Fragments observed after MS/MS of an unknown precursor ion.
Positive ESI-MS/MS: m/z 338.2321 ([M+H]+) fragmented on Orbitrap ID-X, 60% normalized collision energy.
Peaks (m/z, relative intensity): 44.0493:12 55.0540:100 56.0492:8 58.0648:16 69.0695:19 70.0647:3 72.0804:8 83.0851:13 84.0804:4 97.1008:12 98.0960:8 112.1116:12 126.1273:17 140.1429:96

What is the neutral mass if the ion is [M+H]+? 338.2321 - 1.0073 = 337.2248 Da.
8 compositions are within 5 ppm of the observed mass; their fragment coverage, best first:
C14H32ClN5O2 +1.1 ppm, 100%
C19H31NO4 -1.4 ppm, 100%
C13H32N5O3P +1.6 ppm, 100%
C20H32FNS +2.6 ppm, 100%
C12H28FN7O3 +3.1 ppm, 100%
Fragment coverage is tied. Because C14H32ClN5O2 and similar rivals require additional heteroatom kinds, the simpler C19H31NO4 is chosen (-1.4 ppm; RDBE 5).
Product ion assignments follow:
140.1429 C9H18N+, loss of C10H14O4
126.1273 C8H16N+, loss of C11H16O4
112.1116 C7H14N+, loss of C12H18O4
97.1008 C7H13+, loss of C12H19NO4
83.0851 C6H11+, loss of C13H21NO4
69.0695 C5H9+, loss of C14H23NO4
58.0648 C3H8N+, loss of C16H24O4
55.0540 C4H7+, loss of C15H25NO4
44.0493 C2H6N+, loss of C17H26O4
Confirmed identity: 1-[2-[2-(2,6-dimethoxyphenoxy)ethoxy]ethyl]-3,5-dimethylpiperidine, C19H31NO4, COc1cccc(OC)c1OCCOCCN1CC(C)CC(C)C1
